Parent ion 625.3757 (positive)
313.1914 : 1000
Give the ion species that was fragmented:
[2M+H]+
What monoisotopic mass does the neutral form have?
312.1838
Assigned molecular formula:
C19H24N2O2
Instrument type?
Bruker timsTOF Pro 2
Energy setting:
20 eV
Collision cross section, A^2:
255.3
